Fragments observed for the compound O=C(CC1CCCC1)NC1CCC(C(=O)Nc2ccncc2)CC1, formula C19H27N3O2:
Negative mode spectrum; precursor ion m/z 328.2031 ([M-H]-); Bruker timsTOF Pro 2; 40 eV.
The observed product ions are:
n	Ion m/z	rel_int	Ion
1	93.047	100	C5H5N2-
2	126.093	16	C7H12NO-
3	152.108	5	C9H14NO-
4	201.105	10	C12H13N2O-
5	206.155	4	C13H20NO-
6	218.133	2
7	328.201	4	C19H26N3O2-
Ion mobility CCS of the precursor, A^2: 195.9
